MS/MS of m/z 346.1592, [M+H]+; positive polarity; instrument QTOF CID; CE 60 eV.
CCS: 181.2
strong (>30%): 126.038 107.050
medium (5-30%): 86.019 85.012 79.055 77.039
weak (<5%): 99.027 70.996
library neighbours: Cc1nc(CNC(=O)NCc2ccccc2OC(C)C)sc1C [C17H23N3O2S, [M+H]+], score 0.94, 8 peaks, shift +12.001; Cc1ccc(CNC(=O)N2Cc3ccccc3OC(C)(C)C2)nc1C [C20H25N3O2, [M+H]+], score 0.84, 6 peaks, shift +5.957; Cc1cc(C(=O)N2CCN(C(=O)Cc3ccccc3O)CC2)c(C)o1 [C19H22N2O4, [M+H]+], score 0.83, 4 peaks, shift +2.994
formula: C18H23N3O2S
rdbe: 9
name: N-[(4,5-dimethyl-1,3-thiazol-2-yl)methyl]-2,2-dimethyl-2,3,4,5-tetrahydro-1,4-benzoxazepine-4-carboxamide
smiles: C1c2ccccc2OC(C)(C)CN1C(=O)NCc1nc(C)c(C)s1
